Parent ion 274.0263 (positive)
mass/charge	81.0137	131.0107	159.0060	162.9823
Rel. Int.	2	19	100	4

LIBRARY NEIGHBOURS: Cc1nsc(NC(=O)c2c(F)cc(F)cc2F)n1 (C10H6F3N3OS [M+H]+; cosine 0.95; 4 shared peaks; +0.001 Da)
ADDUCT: [M+H]+
FORMULA: C10H6F3N3OS
PRECURSOR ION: C10H7F3N3OS+
FRAGMENTS: 159.0060 C7H2F3O+, 131.0107 C6H2F3+
SMILES: Cc1nsc(NC(=O)c2c(F)ccc(F)c2F)n1
INSTRUMENT: Bruker timsTOF Pro 2
COLLISION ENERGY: 40 eV
CCS: 149.9
